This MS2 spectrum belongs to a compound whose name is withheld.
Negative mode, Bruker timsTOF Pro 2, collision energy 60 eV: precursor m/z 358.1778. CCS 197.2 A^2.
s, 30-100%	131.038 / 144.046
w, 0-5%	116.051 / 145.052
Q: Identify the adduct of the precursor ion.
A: [M-H]-
Q: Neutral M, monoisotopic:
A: 359.1845
Q: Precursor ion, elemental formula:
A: C19H24N3O4-
Q: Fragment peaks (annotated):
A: 144.046 C9H6NO-, 131.038 C8H5NO-
Q: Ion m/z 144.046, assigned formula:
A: C9H6NO-
Q: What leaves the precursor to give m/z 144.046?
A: C10H18N2O3
Q: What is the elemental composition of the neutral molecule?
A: C19H25N3O4
Q: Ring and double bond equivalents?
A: 9
Q: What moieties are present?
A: amide, methoxy, carbamate, benzene ring, indole, piperidine
Q: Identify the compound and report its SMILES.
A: CCOC(=O)N1CCC(NC(=O)Cn2ccc3cc(OC)ccc32)CC1
